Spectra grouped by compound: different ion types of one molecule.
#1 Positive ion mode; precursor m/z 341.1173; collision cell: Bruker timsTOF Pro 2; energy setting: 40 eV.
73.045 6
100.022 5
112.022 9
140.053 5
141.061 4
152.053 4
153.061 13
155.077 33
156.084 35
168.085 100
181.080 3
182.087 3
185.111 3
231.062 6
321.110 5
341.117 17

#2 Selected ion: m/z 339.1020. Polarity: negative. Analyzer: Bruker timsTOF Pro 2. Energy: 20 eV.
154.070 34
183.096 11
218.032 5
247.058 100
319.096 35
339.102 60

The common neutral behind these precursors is 340.1100 from 341.1173 as [M+H]+, 340.1093 from 339.1020 as [M-H]-.
Question: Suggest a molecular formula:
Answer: C13H22F2N2O2S2
Question: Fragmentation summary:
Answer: from the [M+H]+ precursor, 168.085 C9H14NS+, 156.084 C8H14NS+, 155.077 C8H13NS+, 153.061 C8H11NS+, 112.022 C5H6NS+
Question: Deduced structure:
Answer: CC(F)(F)CCS(=O)(=O)NCCc1nc(C(C)(C)C)cs1
